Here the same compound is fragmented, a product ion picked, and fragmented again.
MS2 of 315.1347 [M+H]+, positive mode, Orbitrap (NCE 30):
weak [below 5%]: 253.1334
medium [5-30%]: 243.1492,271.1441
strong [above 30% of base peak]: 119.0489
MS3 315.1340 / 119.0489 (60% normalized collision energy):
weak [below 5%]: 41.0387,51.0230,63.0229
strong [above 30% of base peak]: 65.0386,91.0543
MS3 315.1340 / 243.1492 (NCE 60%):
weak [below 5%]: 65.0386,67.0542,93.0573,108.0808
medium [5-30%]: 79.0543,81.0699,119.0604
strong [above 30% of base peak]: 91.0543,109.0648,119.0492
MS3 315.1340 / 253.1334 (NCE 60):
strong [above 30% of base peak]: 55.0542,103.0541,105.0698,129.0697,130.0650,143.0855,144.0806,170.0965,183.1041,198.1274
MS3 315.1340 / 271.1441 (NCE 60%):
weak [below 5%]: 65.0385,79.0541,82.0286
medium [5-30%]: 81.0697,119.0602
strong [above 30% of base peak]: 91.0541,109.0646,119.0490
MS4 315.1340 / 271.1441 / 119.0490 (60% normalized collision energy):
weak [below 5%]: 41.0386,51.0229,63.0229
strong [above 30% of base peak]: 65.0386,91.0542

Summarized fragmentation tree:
C17H19N2O4+, minus C9H12N2O3 gives C8H7O+
C17H19N2O4+, minus C2O3 gives C15H19N2O+
C17H19N2O4+, minus CH2O3 gives C16H17N2O+
C17H19N2O4+, minus CO2 gives C16H19N2O2+, minus C8H12N2O gives C8H7O+
Which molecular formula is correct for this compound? C17H18N2O4
In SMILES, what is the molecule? Cc1ccc(C(=O)N2CCC(c3ocnc3C(=O)O)CC2)cc1
